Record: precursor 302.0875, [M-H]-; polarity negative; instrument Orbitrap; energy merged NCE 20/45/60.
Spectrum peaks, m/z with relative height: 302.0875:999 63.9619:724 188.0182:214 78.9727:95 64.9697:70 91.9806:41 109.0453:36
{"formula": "C13H18FNO4S", "smiles": "O=S(=O)(Cc1cccc(F)c1)NCC1(O)CCOCC1"}
